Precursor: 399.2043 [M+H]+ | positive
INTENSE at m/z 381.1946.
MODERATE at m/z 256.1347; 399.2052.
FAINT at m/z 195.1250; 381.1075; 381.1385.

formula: C21H26N4O4
fragments: 381.1946 C21H25N4O3+, 256.1347 C16H18NO2+, 195.1250 C9H15N4O+
neutral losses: H2O (water) to 381.1946
smiles: c1ccc2c(c1OCC(=O)N1CCC(n3cc(NC(C)=O)cn3)C1)OC(C)(C)C2
instrument: Orbitrap ID-X
collision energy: 20% (normalized)
